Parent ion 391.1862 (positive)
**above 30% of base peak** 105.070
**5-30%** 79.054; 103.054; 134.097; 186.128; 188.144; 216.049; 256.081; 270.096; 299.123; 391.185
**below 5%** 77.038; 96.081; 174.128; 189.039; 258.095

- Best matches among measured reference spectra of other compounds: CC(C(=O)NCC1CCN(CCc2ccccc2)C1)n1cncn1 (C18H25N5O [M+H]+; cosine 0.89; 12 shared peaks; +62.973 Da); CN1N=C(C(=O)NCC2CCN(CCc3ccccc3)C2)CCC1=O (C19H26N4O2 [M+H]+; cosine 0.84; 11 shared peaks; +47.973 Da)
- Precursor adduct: [M+H]+
- Monoisotopic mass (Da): 390.1780
- Composition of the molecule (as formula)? C19H21F3N6
- Ion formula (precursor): C19H22F3N6+
- Which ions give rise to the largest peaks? 299.123 C12H14F3N6+; 270.096 C11H11F3N5+; 256.081 C10H9F3N5+; 216.049 C7H5F3N5+; 188.144 C13H18N+; 186.128 C13H16N+; 134.097 C9H12N+; 105.070 C8H9+
- Give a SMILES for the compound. FC(F)(F)c1nc(NCC2CCN(CCc3ccccc3)C2)c2nc[nH]c2n1
- Instrument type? Bruker timsTOF Pro 2
- CE: 40 eV
- Collision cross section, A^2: 189.5
